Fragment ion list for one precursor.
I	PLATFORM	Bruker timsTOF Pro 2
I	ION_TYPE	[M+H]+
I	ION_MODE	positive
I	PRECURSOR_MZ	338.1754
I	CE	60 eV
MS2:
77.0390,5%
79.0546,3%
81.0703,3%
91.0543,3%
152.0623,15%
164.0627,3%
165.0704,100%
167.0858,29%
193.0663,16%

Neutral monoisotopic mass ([M+H]+): 338.1754 - 1.0073 = 337.1681 Da
Accurate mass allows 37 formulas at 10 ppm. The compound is C21H23NO3 (+1.0 ppm, 11 rings plus double bonds).
Interpretation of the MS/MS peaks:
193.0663 C14H9O+, loss of C7H15NO2
167.0858 C13H11+, loss of C8H13NO3
165.0704 C13H9+, loss of C8H15NO3
152.0623 C12H8+, loss of C9H16NO3
91.0543 C7H7+, loss of C14H17NO3; benzyl/tropylium
81.0703 C6H9+, loss of C15H15NO3
77.0390 C6H5+, loss of C15H19NO3; phenyl
On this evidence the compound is N-[4-(2-hydroxyethyl)oxan-4-yl]-9H-fluorene-2-carboxamide (C21H23NO3), SMILES O=C(NC1(CCO)CCOCC1)c1ccc2c(c1)Cc1ccccc1-2.
